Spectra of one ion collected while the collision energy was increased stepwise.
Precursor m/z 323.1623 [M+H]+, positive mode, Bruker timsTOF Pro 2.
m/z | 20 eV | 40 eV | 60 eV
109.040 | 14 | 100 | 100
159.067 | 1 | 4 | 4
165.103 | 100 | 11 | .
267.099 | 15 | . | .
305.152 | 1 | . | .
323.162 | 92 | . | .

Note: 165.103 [C9H13N2O+] is the top peak at low CE, replaced by 109.040 [C5H5N2O+] once the energy is high.
FRAGMENTS: 267.099 C13H11N6O+; 165.103 C9H13N2O+; 109.040 C5H5N2O+
FORMULA: C17H18N6O
SMILES: n1c(C(=O)Nc2nc3cc(C#N)ccc3[nH]2)cc(C)n1C(C)CC
